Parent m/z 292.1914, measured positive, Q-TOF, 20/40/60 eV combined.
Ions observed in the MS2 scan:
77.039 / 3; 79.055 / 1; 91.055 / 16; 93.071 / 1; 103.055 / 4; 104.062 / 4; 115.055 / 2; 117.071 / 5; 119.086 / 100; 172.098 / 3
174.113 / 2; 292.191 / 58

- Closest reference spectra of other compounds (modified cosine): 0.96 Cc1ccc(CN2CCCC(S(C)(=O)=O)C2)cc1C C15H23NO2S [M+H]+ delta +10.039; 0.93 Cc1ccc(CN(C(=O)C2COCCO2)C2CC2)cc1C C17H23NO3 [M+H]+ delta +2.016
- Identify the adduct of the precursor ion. [M+H]+
- Possible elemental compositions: C10H25N7OS (0.0 ppm), C17H25NO3 (+2.3 ppm), C14H29NO3S (-9.2 ppm); 9 CHNOPSFCl formulas within 10 ppm
- Formula: C17H25NO3
- Enter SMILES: COC(=O)C(O)C1CCN(Cc2ccc(C)c(C)c2)CC1
